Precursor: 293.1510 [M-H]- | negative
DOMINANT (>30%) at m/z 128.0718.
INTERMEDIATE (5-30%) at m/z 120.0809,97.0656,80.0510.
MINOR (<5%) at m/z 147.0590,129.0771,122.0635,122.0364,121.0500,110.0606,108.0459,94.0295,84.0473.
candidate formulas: C15H22N2O4 (+1.1 ppm), C12H23FN2O5 (-2.8 ppm), C10H23ClN6O2 (+4.0 ppm), C13H27O5P (-4.5 ppm); 21 CHNOPSFCl formulas within 10 ppm
formula: C15H22N2O4
smiles: Cc1noc(C)c1C(C)CC(=O)N1CCCC(C(=O)O)C1
name: 1-[3-(3,5-dimethyl-1,2-oxazol-4-yl)butanoyl]piperidine-3-carboxylic acid
instrument: Bruker timsTOF Pro 2
collision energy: 60 eV
ccs: 170.0
